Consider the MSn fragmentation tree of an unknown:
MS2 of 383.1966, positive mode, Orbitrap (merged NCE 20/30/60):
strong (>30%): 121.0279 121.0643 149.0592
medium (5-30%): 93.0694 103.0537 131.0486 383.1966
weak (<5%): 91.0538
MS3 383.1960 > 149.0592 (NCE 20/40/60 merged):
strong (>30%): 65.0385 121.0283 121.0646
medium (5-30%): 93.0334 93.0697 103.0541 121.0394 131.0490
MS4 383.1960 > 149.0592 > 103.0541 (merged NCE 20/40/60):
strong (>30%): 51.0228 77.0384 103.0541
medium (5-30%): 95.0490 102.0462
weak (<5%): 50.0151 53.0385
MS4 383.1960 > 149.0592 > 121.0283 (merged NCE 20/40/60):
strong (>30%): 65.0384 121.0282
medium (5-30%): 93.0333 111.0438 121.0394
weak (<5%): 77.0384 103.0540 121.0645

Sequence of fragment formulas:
C22H27N2O4+ -(C13H18N2O2)-> C9H9O2+ -(CH2O2)-> C8H7+
C22H27N2O4+ -(C13H18N2O2)-> C9H9O2+ -(C2H4)-> C7H5O2+
- How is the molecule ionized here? [M+H]+
- what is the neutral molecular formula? C22H26N2O4
- Structure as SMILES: CCOc1ccc(N2CC(CNC(=O)c3ccccc3OCC)CC2=O)cc1
